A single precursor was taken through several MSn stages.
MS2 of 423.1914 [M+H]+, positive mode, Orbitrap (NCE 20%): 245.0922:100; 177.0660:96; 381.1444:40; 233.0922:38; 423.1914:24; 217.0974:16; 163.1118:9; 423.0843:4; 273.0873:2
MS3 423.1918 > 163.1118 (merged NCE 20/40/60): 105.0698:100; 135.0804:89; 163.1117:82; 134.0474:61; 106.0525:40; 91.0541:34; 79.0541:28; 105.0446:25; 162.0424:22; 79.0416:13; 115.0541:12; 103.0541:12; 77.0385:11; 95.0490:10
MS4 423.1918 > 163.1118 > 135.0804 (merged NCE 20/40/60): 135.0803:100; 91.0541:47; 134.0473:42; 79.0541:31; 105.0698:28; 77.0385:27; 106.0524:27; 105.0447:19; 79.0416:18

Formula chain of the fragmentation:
C24H27N2O5+ -(C13H12N2O4)-> C11H15O+ -(C2H4)-> C9H11O+
Top-ranked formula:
C24H26N2O5
Best-matching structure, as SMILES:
COc1ccc(NC(=O)c2ccco2)cc1NC(=O)COc1cc(C)ccc1C(C)C
